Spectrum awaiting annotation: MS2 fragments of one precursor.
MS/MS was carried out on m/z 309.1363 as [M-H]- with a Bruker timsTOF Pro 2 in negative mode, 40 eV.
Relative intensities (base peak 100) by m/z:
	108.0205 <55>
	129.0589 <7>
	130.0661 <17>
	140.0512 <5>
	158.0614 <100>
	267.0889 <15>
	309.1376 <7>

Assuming [M-H]-, subtracting the adduct gives 309.1363 + 1.0073 = 310.1436 Da for the neutral.
Taking C17H18N4O2 from the 33 candidates at 10 ppm (+1.9 ppm error, RDBE 11).
Interpreting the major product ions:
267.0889 C14H11N4O2-, loss of propene (C3H6)
158.0614 C10H8NO-, loss of C7H9N3O
140.0512 C10H6N-, loss of C7H11N3O2
130.0661 C9H8N-, loss of C8H9N3O2
129.0589 C9H7N-, loss of C8H10N3O2
108.0205 C4H2N3O-, loss of C13H15NO
Bond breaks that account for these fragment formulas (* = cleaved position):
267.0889 *n1nccc1NC(=O)c1ccc(-c2ccco2)nc1C
158.0614 *c1ccc(-c2ccco2)nc1C
108.0205 *C(=O)Nc1ccnn1*
Everything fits Cc1nc(-c2ccco2)ccc1C(=O)Nc1ccnn1C(C)C, a C17H18N4O2 molecule.
